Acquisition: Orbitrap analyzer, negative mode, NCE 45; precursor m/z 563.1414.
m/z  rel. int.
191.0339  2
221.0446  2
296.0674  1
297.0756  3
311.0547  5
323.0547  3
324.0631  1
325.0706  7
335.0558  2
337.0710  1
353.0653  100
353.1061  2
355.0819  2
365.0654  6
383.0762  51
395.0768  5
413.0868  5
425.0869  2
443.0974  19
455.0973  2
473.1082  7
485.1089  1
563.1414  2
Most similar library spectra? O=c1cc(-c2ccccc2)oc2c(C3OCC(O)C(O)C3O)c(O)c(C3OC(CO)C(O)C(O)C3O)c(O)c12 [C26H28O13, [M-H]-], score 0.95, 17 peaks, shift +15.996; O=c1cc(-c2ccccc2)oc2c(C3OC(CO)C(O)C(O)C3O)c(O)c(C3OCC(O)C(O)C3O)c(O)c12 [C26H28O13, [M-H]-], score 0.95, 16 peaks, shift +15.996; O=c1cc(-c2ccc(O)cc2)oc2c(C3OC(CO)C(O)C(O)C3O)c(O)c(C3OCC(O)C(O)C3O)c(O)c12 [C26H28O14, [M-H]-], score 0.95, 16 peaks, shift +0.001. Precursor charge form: [M-H]-. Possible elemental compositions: C26H28O14 (+1.4 ppm), C25H30Cl2N6O3S (+1.7 ppm), C27H20F4N8S (+3.4 ppm); 382 CHNOPSFCl formulas within 5 ppm. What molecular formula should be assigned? C26H28O14. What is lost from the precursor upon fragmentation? C6H12O6 (a hexose) to 383.0762. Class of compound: Flavonoids / Flavonoid glycosides. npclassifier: Shikimates and Phenylpropanoids / Flavonoids / Flavones. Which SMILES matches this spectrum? O=c1cc(-c2ccc(O)cc2)oc2c(C3OCC(O)C(O)C3O)c(O)c(C3OC(CO)C(O)C(O)C3O)c(O)c12. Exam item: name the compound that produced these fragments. Vicenin 3.
